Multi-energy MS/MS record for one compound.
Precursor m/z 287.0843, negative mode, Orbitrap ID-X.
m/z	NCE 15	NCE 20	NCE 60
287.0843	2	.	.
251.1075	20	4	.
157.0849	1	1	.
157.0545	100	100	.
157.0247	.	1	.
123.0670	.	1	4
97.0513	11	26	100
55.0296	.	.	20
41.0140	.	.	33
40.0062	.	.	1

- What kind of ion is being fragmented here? [M+Cl]-
- Provide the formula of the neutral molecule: C10H16N6S
- What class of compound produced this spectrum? Imidazoles
- 2D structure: CN=C(NC#N)NCCSCc1nc[nH]c1C
- Name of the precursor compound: cimetidine
